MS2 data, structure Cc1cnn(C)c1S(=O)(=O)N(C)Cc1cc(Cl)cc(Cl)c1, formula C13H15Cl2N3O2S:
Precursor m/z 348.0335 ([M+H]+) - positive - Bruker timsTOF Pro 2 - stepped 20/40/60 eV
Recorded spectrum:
mz	95.0611	96.0686	97.0769	123.0001	124.0874	158.9771	348.0348
RelativeIntensity	8	5	8	7	3	88	100
annotation	C5H7N2+	C5H8N2+	C5H9N2+	C7H4Cl+	-	-	C13H16Cl2N3O2S+
